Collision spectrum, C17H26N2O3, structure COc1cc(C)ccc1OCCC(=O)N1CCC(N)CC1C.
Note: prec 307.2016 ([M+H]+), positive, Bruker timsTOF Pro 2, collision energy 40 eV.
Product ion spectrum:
#m/z (Th)  height  Annotation
84.081  6  C5H10N+
96.081  6  C6H10N+
98.097  100  C6H12N+
99.056  14  C4H7N2O+
109.077  7  C6H9N2+
115.124  7  C6H15N2+
123.081  7  C8H11O+
126.092  7  C7H12NO+
127.087  8  C6H11N2O+
135.044  6  C8H7O2+
136.053  74  C8H8O2+
151.076  19  C9H11O2+
169.135  25  C9H17N2O+
193.087  7  C11H13O3+
